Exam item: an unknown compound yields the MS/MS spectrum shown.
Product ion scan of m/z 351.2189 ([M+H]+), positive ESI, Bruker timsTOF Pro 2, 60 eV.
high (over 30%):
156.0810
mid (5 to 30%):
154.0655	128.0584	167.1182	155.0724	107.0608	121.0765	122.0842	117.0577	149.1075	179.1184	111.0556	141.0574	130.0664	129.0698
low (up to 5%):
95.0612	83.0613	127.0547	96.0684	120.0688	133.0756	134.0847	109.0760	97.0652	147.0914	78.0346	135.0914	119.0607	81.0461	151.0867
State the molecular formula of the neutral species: C21H26N4O
Report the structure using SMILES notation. Cc1cc(CNCC2CCCOC2c2nccn2C)cc2cccnc12
